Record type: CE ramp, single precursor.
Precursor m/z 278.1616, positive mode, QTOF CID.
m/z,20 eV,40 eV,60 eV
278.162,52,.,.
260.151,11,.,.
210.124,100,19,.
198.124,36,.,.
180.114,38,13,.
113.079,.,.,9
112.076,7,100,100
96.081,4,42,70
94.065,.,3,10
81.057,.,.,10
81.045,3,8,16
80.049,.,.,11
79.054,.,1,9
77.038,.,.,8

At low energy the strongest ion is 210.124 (C10H16N3O2+), but at high energy 112.076 (C6H10NO+) outgrows it.
Which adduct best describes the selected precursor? [M+H]+. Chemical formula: C13H19N5O2. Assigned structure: Cc1noc(CC2(O)CCCN(Cc3ncc[nH]3)C2)n1.
